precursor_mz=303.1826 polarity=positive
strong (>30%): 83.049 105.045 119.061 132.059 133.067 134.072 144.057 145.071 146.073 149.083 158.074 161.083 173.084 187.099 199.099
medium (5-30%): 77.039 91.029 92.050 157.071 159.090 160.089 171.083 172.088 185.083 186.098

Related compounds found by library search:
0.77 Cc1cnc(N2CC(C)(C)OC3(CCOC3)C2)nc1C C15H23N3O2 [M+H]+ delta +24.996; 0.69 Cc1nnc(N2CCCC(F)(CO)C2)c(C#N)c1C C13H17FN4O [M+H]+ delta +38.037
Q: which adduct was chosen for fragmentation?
[M+H]+
Formulas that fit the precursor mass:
C14H27N2O3P (-2.0 ppm), C16H22N4O2 (+3.5 ppm), C16H30OS2 (+5.0 ppm), C13H26ClF3N2 (+5.5 ppm), C21H22N2 (-9.8 ppm); 18 CHNOPSFCl formulas within 10 ppm
Suggest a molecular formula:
C16H22N4O2
Annotated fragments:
199.099 C11H11N4+; 173.084 C9H9N4+; 161.083 C8H9N4+; 149.083 C7H9N4+; 105.045 C6H5N2+
SMILES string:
Cc1nnc(N2CC(C)(C)OC3(CCOC3)C2)c(C#N)c1C
Name:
3-{7,7-dimethyl-2,6-dioxa-9-azaspiro[4.5]decan-9-yl}-5,6-dimethylpyridazine-4-carbonitrile
Instrument:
Bruker timsTOF Pro 2
Energy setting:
60 eV
CCS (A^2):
169.4
